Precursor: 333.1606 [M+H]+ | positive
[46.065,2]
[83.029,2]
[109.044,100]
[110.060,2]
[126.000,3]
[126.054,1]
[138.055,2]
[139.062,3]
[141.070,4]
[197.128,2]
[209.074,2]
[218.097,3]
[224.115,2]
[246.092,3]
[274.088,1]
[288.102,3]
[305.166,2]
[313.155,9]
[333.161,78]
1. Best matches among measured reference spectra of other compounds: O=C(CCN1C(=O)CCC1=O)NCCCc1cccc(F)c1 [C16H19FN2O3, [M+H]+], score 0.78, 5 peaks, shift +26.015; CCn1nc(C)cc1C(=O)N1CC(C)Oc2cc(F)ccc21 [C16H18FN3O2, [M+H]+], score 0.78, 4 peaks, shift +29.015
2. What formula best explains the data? C18H21FN2O3
3. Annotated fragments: 313.155 C18H21N2O3+, 288.102 C16H15FNO3+, 246.092 C14H13FNO2+, 218.097 C13H13FNO+, 109.044 C7H6F+
4. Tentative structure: Cc1cc(=O)c(OCc2ccccc2F)cn1CC(=O)NC(C)C
5. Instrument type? Orbitrap ID-X
6. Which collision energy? merged NCE 20/30/45/60
